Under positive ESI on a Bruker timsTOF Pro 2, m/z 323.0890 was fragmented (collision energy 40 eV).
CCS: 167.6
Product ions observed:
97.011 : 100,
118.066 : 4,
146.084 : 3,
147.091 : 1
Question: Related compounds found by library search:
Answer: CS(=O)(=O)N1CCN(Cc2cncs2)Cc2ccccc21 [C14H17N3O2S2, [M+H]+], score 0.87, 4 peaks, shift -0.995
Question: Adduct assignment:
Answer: [M+H]+
Question: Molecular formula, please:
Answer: C15H18N2O2S2
Question: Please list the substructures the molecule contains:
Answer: tertiary amine, aniline nitrogen, sulfonamide, benzene ring, thiophene
Question: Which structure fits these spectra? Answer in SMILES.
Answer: C(c1ccsc1)N1CCN(S(C)(=O)=O)c2ccccc2C1
Question: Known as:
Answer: 1-methanesulfonyl-4-[(thiophen-3-yl)methyl]-2,3,4,5-tetrahydro-1H-1,4-benzodiazepine
